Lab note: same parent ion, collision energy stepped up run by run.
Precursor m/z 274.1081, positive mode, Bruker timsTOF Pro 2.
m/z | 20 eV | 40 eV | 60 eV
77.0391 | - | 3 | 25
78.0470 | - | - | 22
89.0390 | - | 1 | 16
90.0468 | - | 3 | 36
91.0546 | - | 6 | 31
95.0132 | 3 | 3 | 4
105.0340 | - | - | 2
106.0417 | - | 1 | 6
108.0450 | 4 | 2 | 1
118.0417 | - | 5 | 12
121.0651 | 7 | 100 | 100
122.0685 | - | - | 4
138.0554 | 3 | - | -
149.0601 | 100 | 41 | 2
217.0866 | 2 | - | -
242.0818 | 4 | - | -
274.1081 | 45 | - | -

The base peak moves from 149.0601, C9H9O2+, at the lowest energy to 121.0651, C8H9O+, at the highest.
1. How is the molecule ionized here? [M+H]+
2. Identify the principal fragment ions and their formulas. 149.0601 C9H9O2+; 121.0651 C8H9O+; 118.0417 C8H6O+; 91.0546 C7H7+; 90.0468 C7H6+; 89.0390 C7H5+; 78.0470 C6H6+; 77.0391 C6H5+
3. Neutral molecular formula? C15H15NO4
4. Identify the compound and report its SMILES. COC(=O)c1ccc(CN(C)C(=O)c2ccco2)cc1
